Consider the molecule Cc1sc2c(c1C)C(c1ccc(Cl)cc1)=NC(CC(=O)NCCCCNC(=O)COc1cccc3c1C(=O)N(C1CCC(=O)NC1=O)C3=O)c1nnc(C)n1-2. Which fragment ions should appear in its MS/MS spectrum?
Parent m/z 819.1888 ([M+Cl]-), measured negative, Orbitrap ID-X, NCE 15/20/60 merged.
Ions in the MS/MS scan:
[176.035] 100.0 "C9H6NO3-" / [783.210] 99.3 "C38H36ClN8O7S-" / [230.046] 64.4 "C12H8NO4-" / [125.072] 45.5 "C6H9N2O-" / [273.051] 42.2 / [188.035] 40.0 "C10H6NO3-" / [162.020] 33.6 "C8H4NO3-" / [306.112] 32.8
